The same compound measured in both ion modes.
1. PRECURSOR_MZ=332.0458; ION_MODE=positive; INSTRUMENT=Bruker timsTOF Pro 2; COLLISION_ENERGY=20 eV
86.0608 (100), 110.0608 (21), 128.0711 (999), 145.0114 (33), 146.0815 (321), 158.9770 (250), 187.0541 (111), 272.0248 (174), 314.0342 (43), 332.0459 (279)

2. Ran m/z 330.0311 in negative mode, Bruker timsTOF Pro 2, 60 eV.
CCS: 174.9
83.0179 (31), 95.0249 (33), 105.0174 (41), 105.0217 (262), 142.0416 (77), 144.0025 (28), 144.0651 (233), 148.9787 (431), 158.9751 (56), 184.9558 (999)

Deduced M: 331.0385 from 332.0458 as [M+H]+; 331.0384 from 330.0311 as [M-H]-.
- Assigned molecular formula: C14H15Cl2NO4
- Main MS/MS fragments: from the [M+H]+ precursor, 272.0248 C12H12Cl2NO2+; 158.9770 C7H5Cl2+; 146.0815 C6H12NO3+; 128.0711 C6H10NO2+; 86.0608 C4H8NO+
- Molecular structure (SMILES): O=C(O)CC1CN(C(=O)Cc2cc(Cl)ccc2Cl)CCO1
- What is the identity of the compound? 2-{4-[2-(2,5-dichlorophenyl)acetyl]morpholin-2-yl}acetic acid
